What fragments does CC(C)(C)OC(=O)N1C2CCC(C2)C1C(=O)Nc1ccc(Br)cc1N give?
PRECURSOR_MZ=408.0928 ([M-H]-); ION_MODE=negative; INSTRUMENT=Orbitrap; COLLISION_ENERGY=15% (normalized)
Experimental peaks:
Major [over 30%]: 334.0172 [C14H13BrN3O2-] / 316.0068 [C14H11BrN3O-] / 290.0278 [C13H13BrN3-]
Minor [up to 5%]: 408.0903 [C18H23BrN3O3-]
